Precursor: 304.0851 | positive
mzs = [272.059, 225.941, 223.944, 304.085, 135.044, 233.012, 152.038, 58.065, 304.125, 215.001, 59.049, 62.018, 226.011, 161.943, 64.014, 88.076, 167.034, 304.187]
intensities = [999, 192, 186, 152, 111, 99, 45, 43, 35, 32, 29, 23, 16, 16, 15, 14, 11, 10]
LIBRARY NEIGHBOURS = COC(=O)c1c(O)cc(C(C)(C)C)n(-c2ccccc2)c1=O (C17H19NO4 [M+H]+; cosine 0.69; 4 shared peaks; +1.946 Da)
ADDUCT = [M+H]+
NEUTRAL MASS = 303.0777
FORMULA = C12H17NO6S
FRAGMENTS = 272.059 C11H14NO5S+, 152.038 C4H10NO3S+, 135.044 C8H7O2+
SMILES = COCCN(C)S(=O)(=O)c1ccc(C(=O)O)cc1OC
INSTRUMENT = Orbitrap ID-X
COLLISION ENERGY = NCE 15
